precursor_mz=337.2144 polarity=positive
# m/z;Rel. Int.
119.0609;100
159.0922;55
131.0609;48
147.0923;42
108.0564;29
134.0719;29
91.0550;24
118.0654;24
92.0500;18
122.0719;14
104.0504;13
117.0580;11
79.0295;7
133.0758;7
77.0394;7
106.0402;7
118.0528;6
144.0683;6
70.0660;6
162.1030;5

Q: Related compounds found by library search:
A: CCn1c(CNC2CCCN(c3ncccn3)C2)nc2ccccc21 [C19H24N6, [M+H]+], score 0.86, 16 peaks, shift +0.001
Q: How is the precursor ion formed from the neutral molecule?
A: [M+H]+
Q: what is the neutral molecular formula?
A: C19H24N6
Q: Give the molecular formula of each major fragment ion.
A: 159.0922 C10H11N2+, 147.0923 C9H11N2+, 131.0609 C8H7N2+, 119.0609 C7H7N2+, 108.0564 C5H6N3+
Q: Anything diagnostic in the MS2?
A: 77.0394 = phenyl
Q: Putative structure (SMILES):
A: CCn1c(CNC2CCN(c3ncccn3)CC2)nc2ccccc21
Q: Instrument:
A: Bruker timsTOF Pro 2
Q: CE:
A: 60 eV
Q: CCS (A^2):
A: 179.8
